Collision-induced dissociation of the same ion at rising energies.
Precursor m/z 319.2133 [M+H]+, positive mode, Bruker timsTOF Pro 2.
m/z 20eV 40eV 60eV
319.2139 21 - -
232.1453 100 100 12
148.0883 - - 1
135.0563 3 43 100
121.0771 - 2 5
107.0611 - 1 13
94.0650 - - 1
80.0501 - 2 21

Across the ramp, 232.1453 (C13H18N3O+) is the base peak at the low end and 135.0563 (C7H7N2O+) at the high end.
1. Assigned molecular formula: C17H26N4O2
2. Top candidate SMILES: CNc1ccc(C(=O)N2CCCCC2CN2CCOCC2)cn1
